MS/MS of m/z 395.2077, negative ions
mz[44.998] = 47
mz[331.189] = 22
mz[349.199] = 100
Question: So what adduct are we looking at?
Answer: [M+HCOO]-
Question: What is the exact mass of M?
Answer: 350.2093
Question: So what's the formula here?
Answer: C20H30O5
Question: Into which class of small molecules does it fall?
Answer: Prenol lipids / Terpene lactones
Question: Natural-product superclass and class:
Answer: Terpenoids; Diterpenoids; Labdane diterpenoids
Question: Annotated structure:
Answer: C=C1CCC2C(C)(CO)C(O)CCC2(C)C1CC(O)C1=CCOC1=O
Question: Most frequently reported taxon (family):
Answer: Acanthaceae
Question: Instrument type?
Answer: Orbitrap ID-X
Question: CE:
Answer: 15% (normalized)
